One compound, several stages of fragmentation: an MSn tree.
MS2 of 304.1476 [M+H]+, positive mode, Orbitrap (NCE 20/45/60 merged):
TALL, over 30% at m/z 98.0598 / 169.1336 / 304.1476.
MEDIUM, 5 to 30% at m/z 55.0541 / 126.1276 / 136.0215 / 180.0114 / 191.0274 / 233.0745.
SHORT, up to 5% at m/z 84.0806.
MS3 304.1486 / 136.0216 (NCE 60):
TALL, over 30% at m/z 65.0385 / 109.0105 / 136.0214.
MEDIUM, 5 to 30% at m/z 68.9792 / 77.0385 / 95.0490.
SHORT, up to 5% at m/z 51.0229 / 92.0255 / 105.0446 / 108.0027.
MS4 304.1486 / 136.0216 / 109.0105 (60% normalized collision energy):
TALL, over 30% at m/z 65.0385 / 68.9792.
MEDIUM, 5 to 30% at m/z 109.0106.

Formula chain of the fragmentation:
C16H22N3OS+, minus C9H16N2O gives C7H6NS+, minus CHN gives C6H5S+
1. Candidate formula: C16H21N3OS
2. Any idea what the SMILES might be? O=C(NCCCCN1CCCC1)c1nc2ccccc2s1
